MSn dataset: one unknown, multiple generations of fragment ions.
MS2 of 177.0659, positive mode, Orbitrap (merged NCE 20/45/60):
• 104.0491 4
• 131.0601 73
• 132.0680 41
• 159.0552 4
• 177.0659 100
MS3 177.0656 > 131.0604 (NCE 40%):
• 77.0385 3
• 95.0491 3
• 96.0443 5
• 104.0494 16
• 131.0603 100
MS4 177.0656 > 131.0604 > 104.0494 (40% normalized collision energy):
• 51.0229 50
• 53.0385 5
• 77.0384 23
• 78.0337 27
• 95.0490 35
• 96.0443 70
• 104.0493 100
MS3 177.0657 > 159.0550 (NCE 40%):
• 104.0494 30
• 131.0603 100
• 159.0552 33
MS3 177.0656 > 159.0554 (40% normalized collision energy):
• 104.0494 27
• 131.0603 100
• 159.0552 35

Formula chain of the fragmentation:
C9H9N2O2+ -(CH2O2)-> C8H7N2+ -(CHN)-> C7H6N+
C9H9N2O2+ -(H2O)-> C9H7N2O+
C9H9N2O2+ -(H2O)-> C9H7N2O+
Q: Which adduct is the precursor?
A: [M+H]+
Q: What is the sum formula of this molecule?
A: C9H8N2O2
Q: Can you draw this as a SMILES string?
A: O=C(O)Cc1c[nH]c2cnccc12
